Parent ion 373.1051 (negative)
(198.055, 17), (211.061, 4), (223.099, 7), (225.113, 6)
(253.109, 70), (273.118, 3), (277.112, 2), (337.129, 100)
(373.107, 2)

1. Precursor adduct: [M+Cl]-
2. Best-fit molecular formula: C16H17F3N4O
3. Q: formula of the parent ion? C16H17ClF3N4O-
4. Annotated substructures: amide, benzene ring, trifluoromethyl
5. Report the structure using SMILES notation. O=C(CC(F)(F)F)Nc1cccc(-c2nnc3n2CCCCC3)c1
6. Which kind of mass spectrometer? Bruker timsTOF Pro 2
7. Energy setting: stepped 20/40/60 eV
8. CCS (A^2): 252.3
